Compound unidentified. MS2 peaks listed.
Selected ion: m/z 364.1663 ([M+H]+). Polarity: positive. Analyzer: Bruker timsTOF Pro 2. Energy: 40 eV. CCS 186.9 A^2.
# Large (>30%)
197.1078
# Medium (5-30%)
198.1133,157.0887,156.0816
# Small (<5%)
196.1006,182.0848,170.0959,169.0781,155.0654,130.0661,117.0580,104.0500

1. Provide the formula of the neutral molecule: C21H21N3O3
2. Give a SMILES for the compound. NC(=O)COc1ccc(OCc2nn(-c3ccccc3)c3c2CCC3)cc1
3. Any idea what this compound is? 2-[4-({1-phenyl-1H,4H,5H,6H-cyclopenta[c]pyrazol-3-yl}methoxy)phenoxy]acetamide
